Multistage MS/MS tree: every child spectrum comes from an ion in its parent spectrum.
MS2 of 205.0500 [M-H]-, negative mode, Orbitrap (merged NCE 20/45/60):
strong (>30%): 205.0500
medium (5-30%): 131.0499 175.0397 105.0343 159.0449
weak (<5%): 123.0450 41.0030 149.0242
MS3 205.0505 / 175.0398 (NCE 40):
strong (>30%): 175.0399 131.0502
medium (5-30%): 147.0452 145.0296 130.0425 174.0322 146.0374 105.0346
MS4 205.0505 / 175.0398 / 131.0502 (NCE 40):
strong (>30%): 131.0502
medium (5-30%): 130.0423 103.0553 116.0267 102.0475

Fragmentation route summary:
C11H9O4-, minus CH2O gives C10H7O3-, minus CO2 gives C9H7O-
Question: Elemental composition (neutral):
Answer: C11H10O4
Question: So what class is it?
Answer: Phenylpropanoids and polyketides > Isocoumarins and derivatives
Question: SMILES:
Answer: Cc1cc(O)cc2c(=O)oc(CO)cc12
